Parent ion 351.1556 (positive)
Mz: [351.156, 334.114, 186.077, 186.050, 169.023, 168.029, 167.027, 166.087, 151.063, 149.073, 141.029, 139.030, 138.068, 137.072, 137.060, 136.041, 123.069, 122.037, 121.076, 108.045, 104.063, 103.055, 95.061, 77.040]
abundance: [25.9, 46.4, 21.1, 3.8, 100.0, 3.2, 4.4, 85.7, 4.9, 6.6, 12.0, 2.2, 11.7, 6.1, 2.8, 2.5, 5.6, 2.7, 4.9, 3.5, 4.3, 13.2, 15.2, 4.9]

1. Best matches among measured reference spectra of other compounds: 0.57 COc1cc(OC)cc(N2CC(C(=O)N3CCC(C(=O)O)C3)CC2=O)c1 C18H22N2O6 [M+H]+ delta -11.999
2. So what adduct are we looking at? [M+H]+
3. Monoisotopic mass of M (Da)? 350.1478
4. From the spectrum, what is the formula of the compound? C17H22N2O6
5. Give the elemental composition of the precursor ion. C17H23N2O6+
6. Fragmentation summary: 186.077 C8H12NO4+, 166.087 C9H12NO2+, 149.073 C8H9N2O+, 138.068 C8H10O2+, 95.061 C5H7N2+
7. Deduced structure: COc1cc(OC)cc(N2CC(C(=O)N(C)CCC(=O)O)CC2=O)c1
8. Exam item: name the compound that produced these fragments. 3-{1-[1-(3,5-dimethoxyphenyl)-5-oxopyrrolidin-3-yl]-N-methylformamido}propanoic acid
9. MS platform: Bruker timsTOF Pro 2
10. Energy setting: stepped 20/40/60 eV
11. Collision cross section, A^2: 183.6
